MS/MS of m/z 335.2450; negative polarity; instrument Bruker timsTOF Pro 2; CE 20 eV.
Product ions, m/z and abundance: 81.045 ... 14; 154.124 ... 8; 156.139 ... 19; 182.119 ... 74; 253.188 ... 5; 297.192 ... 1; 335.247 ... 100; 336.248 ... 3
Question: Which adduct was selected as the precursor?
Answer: [M-H]-
Question: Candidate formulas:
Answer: C18H32N4O2 (-0.7 ppm), C11H32N10S (-2.8 ppm), C17H36O6 (+3.2 ppm), C15H33FN4O3 (-4.1 ppm); 11 CHNOPSFCl formulas within 10 ppm
Question: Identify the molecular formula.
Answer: C18H32N4O2
Question: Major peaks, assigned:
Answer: 182.119 C10H16NO2-; 156.139 C9H18NO-; 81.045 C4H5N2-
Question: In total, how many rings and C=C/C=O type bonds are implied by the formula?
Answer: 5
Question: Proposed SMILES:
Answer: c1cnc(C)n1CC(C)CNC(=O)NC(C)(CO)C1CCCCC1
